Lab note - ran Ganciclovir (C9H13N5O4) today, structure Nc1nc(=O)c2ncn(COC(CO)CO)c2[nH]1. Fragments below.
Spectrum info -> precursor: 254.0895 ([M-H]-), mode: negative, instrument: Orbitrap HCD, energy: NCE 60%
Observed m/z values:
strong (>30%): 133.015 92.025 119.036 126.031
medium (5-30%): 150.042 65.014 66.009 108.020 107.036 41.014 41.998 67.030 106.028 120.020 65.998
weak (<5%): 162.042 151.026 59.013 90.009 144.031
